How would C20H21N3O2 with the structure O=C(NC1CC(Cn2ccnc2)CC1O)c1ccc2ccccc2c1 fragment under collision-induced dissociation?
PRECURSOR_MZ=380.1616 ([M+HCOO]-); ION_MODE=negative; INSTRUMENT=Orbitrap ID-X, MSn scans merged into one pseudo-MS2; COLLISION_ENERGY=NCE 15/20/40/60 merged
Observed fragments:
BEGIN PEAKS
mz: 334.1560, rel: 100, assignment: C20H20N3O2-
mz: 67.0300, rel: 62, assignment: C3H3N2-
mz: 44.9979, rel: 12
mz: 41.9984, rel: 11, assignment: CNO-
mz: 170.0612, rel: 9, assignment: C11H8NO-
mz: 316.1456, rel: 2, assignment: C20H18N3O-
END PEAKS
